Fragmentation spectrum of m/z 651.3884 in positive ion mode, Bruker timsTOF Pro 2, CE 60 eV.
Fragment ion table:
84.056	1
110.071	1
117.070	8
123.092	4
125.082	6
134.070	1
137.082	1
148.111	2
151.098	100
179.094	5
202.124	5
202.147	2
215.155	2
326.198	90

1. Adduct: [2M+H]+
2. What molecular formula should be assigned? C18H23N5O
3. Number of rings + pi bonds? 10
4. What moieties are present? amide, tertiary amine, benzene ring
5. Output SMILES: Cc1nnc2n1CC(C(=O)N(C)C1Cc3ccccc3C1)N(C)C2
